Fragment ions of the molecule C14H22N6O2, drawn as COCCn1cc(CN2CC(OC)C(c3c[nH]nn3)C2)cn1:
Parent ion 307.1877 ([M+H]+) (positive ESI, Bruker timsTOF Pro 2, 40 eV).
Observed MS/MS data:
81.045 ... 40 <C4H5N2+>
95.060 ... 5 <C5H7N2+>
107.061 ... 4 <C6H7N2+>
109.077 ... 4 <C6H9N2+>
139.087 ... 100 <C7H11N2O+>
